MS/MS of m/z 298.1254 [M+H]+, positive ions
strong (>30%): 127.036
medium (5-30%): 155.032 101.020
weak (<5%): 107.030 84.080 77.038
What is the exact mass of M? 297.1176. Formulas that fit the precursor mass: C15H17F2NO3 (+1.6 ppm), C10H17F6NO2 (+6.0 ppm), C10H20FN3O4S (+7.6 ppm); 28 CHNOPSFCl formulas within 10 ppm. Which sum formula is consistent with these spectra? C15H17F2NO3. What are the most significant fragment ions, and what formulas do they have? 155.032 C8H5F2O+; 127.036 C7H5F2+; 107.030 C7H4F+. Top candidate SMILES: C1CCN(C(=O)c2ccc(C(F)F)cc2)C(CC(=O)O)C1. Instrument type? Bruker timsTOF Pro 2. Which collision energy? 60 eV. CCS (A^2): 165.6.
